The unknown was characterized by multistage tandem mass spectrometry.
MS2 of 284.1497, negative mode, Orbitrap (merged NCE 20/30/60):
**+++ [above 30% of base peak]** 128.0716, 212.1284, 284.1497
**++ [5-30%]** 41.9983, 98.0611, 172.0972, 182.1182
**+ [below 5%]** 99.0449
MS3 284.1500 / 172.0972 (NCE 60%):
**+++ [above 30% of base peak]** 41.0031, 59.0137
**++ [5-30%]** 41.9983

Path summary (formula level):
C14H22NO5-, minus C6H8O2 gives C8H14NO3-
Anyone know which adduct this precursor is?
[M-H]-
Identify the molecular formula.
C14H23NO5
Candidate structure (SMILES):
O=C(O)CCN(CC1CCCO1)C(=O)C1CCCOC1
